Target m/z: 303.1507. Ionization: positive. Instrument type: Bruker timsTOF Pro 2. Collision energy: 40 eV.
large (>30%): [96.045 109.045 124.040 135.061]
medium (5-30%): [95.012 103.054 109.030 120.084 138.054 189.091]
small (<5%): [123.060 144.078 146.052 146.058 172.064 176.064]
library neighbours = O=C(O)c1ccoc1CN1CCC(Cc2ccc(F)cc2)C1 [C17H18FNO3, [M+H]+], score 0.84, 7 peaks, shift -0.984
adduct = [M+H]+
formula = C17H19FN2O2
precursor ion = C17H20FN2O2+
fragments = 138.054 C7H8NO2+, 135.061 C9H8F+, 124.040 C6H6NO2+, 109.045 C7H6F+, 109.030 C6H5O2+, 103.054 C8H7+, 96.045 C5H6NO+, 95.012 C5H3O2+
diagnostic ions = 109.045 = fluorobenzyl
smiles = NCc1cc(C(=O)N2CCCC2Cc2cccc(F)c2)co1
